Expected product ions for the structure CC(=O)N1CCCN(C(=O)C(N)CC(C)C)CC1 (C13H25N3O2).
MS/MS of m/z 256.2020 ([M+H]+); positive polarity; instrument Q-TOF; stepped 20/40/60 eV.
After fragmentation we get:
large (over 30%)	86.097 [C5H12N+], 143.118 [C7H15N2O+], 256.202 [C13H26N3O2+]
medium (5 to 30%)	100.076 [C5H10NO+], 101.108 [C5H13N2+]
small (up to 5%)	84.082 [C5H10N+], 126.092 [C7H12NO+], 239.176 [C13H23N2O2+]
